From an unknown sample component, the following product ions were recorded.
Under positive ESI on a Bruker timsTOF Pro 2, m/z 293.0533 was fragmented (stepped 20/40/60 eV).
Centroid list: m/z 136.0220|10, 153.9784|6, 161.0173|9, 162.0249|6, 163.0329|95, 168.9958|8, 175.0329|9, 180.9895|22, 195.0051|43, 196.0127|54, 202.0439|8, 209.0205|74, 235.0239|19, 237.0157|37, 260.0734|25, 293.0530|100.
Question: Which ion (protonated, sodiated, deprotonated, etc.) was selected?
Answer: [M+H]+
Question: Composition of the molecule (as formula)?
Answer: C12H12N4OS2
Question: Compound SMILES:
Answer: Cc1nnc(CSc2ncnc3sc(C)c(C)c23)o1
